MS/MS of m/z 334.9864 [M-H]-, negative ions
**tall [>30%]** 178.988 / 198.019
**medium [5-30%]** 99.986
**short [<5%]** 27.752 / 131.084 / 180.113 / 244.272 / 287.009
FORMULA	C12H8ClF3N2O2S
FRAGMENTS	178.988 C7H3ClF3-, 99.986 C3H2NOS-
NAME	4-chloro-N-[(2-oxo-2,3-dihydro-1,3-thiazol-4-yl)methyl]-3-(trifluoromethyl)benzamide
SMILES	O=C(NCc1csc(=O)[nH]1)c1ccc(Cl)c(C(F)(F)F)c1
INSTRUMENT	Bruker timsTOF Pro 2
COLLISION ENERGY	60 eV
CCS	188.2
